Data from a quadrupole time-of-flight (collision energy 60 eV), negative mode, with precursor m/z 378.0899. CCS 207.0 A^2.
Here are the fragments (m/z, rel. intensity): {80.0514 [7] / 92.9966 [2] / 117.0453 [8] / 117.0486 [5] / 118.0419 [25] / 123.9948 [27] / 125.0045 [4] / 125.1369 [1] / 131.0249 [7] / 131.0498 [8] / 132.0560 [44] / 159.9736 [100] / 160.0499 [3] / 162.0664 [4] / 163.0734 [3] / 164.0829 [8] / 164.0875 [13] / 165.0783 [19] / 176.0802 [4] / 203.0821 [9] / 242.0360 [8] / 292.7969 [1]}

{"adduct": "[M-H]-", "neutral_mass": "379.0967", "precursor_ion": "C17H18Cl2N5O-", "fragments": "159.9736 C6H4Cl2N-, 132.0560 C7H6N3-, 123.9948 C6H3ClN-", "formula": "C17H19Cl2N5O", "rdbe": "10", "groups": "amide; aniline nitrogen; benzene ring; pyrrolidine; aryl chloride", "name": "6-{[1-(2,4-dichlorophenyl)pyrrolidin-3-yl]amino}-N,N-dimethylpyridazine-3-carboxamide", "smiles": "CN(C)C(=O)c1ccc(NC2CCN(c3ccc(Cl)cc3Cl)C2)nn1"}
